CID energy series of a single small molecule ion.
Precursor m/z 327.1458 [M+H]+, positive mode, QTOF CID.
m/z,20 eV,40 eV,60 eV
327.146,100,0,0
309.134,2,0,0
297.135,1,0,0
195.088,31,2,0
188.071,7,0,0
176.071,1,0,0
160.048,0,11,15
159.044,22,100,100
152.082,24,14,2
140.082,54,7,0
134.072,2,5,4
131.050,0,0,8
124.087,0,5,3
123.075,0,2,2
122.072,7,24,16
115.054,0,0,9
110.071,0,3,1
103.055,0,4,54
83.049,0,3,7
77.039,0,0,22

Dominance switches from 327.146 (C17H19N4O3+) to 159.044 (C10H7O2+) across the collision energy range.
What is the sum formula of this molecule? C17H18N4O3. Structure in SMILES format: Cc1c(C(=O)NCC2CCOC2c2ncn[nH]2)oc2ccccc12.
